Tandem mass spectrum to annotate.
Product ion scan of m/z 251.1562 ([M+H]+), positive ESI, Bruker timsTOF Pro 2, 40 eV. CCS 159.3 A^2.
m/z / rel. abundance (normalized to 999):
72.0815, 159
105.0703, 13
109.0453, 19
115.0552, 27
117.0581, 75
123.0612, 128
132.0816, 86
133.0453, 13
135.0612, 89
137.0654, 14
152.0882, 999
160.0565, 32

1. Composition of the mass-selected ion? C14H20FN2O+
2. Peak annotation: 160.0565 C10H7FN+, 152.0882 C9H11FN+, 135.0612 C9H8F+, 123.0612 C8H8F+, 72.0815 C4H10N+
3. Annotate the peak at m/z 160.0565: C10H7FN+
4. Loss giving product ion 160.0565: C4H13NO
5. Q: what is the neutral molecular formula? C14H19FN2O
6. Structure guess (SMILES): CC(C)C(N)C(=O)N1CCc2c(F)cccc2C1
